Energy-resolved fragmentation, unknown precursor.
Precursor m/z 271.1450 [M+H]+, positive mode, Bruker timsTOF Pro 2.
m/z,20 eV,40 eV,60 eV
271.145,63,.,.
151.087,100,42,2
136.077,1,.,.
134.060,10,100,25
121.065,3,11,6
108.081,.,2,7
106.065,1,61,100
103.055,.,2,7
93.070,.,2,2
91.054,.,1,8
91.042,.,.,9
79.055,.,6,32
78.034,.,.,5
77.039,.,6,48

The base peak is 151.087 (C8H11N2O+) when the collision energy is low and 106.065 (C7H8N+) when it is high.
{"fragments": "151.087 C8H11N2O+, 134.060 C8H8NO+, 121.065 C8H9O+, 106.065 C7H8N+, 79.055 C6H7+, 77.039 C6H5+", "formula": "C16H18N2O2", "smiles": "Cc1ccc(C(=O)NC2CCCc3occc32)c(C)n1", "name": "2,6-dimethyl-N-(4,5,6,7-tetrahydro-1-benzofuran-4-yl)pyridine-3-carboxamide"}
